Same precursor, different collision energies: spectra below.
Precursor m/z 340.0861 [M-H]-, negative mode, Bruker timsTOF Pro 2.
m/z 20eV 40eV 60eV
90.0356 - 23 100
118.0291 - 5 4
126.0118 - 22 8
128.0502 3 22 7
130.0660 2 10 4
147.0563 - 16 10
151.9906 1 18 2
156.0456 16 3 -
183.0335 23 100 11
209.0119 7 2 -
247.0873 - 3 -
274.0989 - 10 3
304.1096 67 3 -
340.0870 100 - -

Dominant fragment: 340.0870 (C18H15ClN3O2-) at low energy, 90.0356 (C6H4N-) at high energy.
Fragments	304.1096 C18H14N3O2-; 274.0989 C17H12N3O-; 183.0335 C8H8ClN2O-; 156.0456 C10H6NO-; 151.9906 C7H3ClNO-; 147.0563 C8H7N2O-; 130.0660 C9H8N-; 128.0502 C9H6N-
Formula	C18H16ClN3O2
Smiles	CNC(=O)c1ccc(Cl)c(NC(=O)Cc2c[nH]c3ccccc23)c1
Name	4-chloro-3-[2-(1H-indol-3-yl)acetamido]-N-methylbenzamide
